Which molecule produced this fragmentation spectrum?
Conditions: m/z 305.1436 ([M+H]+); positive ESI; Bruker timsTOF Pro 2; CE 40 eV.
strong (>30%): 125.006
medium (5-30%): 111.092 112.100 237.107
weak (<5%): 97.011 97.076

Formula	C15H20N4OS
Smiles	CCN1CCN(C(=O)c2ccc(C)s2)CC1c1ncc[nH]1
